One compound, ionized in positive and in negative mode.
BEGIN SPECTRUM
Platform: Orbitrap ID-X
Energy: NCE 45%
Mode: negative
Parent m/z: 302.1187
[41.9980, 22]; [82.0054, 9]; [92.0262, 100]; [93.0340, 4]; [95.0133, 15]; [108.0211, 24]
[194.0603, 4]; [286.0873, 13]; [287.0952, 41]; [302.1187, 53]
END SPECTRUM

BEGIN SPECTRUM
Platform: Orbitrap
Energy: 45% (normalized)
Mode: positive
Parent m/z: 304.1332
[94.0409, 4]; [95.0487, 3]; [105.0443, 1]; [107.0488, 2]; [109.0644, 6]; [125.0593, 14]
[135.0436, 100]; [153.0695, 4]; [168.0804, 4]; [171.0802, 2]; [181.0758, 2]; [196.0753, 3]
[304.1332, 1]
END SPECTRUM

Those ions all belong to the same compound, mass 303.1260 from 302.1187 as [M-H]-; 303.1259 from 304.1332 as [M+H]+.
Formula: C20H17NO2
Fragments: from the [M+H]+ precursor, 168.0804 C12H10N+; 153.0695 C12H9+; 135.0436 C8H7O2+; 109.0644 C7H9O+; 94.0409 C6H6O+
Smiles: COc1cccc(C(=O)Nc2cccc(-c3ccccc3)c2)c1
Name: N-[1,1'-biphenyl]-3-yl-3-methoxybenzamide
